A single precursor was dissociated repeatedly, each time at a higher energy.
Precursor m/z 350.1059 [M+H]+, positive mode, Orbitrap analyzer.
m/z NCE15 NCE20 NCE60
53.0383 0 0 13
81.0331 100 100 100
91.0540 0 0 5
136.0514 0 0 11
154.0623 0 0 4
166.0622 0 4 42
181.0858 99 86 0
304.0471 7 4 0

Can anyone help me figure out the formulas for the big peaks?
181.0858 C10H13O3+; 166.0622 C9H10O3+; 136.0514 C8H8O2+; 81.0331 C5H5O+; 53.0383 C4H5+
Assigned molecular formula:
C17H19NO5S
Annotation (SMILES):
COc1cc(C2SCC(=O)N2Cc2ccco2)cc(OC)c1OC
